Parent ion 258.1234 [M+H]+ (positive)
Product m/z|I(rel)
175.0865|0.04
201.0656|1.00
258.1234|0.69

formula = C14H15N3O2
fragments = 201.0656 C11H9N2O2+, 175.0865 C10H11N2O+
smiles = Cn1c(=O)ccc2ccc(NC(=O)NC3CC3)cc21
instrument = Orbitrap ID-X
collision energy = NCE 20
